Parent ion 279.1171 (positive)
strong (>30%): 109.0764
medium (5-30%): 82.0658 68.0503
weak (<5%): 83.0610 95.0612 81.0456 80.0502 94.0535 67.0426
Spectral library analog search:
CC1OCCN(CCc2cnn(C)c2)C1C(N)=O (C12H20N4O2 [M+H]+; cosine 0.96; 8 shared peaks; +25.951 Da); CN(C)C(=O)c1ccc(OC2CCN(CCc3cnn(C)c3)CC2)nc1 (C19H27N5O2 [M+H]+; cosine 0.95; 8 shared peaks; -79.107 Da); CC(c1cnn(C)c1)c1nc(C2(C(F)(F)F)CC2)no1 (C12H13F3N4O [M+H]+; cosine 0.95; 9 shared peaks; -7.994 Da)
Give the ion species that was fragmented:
[M+H]+
Provide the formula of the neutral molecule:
C14H18N2O2S
Can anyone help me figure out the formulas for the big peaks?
109.0764 C6H9N2+, 95.0612 C5H7N2+, 83.0610 C4H7N2+
Which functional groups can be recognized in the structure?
sulfone; benzene ring; pyrazole
Propose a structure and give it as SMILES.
Cc1ccc(S(=O)(=O)CCc2cnn(C)c2)cc1C
Which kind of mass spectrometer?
Bruker timsTOF Pro 2
Which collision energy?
40 eV
CCS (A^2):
169.6
